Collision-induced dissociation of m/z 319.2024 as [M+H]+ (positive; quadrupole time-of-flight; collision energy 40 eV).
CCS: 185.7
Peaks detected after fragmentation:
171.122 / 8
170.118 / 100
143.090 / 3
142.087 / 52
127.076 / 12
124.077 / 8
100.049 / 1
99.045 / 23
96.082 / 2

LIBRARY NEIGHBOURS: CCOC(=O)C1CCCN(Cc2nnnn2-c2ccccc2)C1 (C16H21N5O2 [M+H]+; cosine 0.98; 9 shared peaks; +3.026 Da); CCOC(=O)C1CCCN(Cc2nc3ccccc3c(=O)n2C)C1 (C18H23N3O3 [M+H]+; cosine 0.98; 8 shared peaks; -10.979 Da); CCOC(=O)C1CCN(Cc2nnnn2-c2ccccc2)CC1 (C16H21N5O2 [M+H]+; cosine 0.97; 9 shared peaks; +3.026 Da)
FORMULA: C18H26N2O3
FRAGMENTS: 170.118 C9H16NO2+, 142.087 C7H12NO2+, 127.076 C7H11O2+, 124.077 C7H10NO+, 99.045 C5H7O2+
SMILES: CCOC(=O)C1CCCN(CC(=O)Nc2cc(C)cc(C)c2)C1
